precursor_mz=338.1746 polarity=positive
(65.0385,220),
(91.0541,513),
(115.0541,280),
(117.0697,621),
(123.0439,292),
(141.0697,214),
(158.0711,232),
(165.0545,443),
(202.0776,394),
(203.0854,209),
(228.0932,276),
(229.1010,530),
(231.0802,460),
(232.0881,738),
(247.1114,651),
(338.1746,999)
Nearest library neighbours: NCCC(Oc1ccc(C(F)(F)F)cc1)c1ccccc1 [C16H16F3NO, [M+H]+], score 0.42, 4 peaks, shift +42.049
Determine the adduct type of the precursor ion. [M+H]+
Formula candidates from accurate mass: C11H21F2N7O3 (-0.2 ppm), C19H25F2NS (-0.8 ppm), C21H23NO3 (-1.4 ppm), C15H24N5O2P (+1.7 ppm), C16H32ClNS2 (+2.5 ppm); 20 CHNOPSFCl formulas within 5 ppm
What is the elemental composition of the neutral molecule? C21H23NO3
Give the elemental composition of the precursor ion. C21H24NO3+
Determine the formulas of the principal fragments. 247.1114 C18H15O+; 232.0881 C17H12O+; 231.0802 C17H11O+; 229.1010 C18H13+; 202.0776 C16H10+; 165.0545 C9H9O3+; 117.0697 C9H9+; 91.0541 C7H7+
Write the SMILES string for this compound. CN(C)CCC=C1c2ccccc2COc2ccc(CC(=O)O)cc21
Compound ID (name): Olopatadine
Instrument: Orbitrap ID-X, MSn scans merged into one pseudo-MS2
Energy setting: stepped or merged NCE 20/40/45/60
